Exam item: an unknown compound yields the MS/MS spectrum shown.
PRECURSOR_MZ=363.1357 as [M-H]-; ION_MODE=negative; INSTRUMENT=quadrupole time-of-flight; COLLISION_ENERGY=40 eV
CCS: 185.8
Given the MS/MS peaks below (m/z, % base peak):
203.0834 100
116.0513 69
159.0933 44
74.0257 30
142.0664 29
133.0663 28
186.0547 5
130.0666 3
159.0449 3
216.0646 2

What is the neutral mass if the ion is [M-H]-? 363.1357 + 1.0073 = 364.1430 Da.
How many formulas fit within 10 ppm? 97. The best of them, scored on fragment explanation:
C14H20N8O2S 0.0 ppm, 100%
C16H23F3N2O2S -0.7 ppm, 100%
C18H21FN2O5 -1.3 ppm, 100%
C21H20N2O4 +1.8 ppm, 100%
C16H21ClN6O2 +4.2 ppm, 100%
Rather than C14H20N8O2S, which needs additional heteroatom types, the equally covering C21H20N2O4 is selected (+1.8 ppm, RDBE 13).
Fragment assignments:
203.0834 C11H11N2O2-, loss of C10H8O2
159.0933 C10H11N2-, loss of C11H8O4
142.0664 C10H8N-, loss of C11H11NO4
116.0513 C8H6N-, loss of C13H13NO4
74.0257 C2H4NO2-, loss of C19H15NO2; glycinate
Solution: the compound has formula C21H20N2O4 and SMILES O=C(O)C(Cc1c[nH]c2ccccc12)NC(=O)C1CCOc2ccccc21.
Similar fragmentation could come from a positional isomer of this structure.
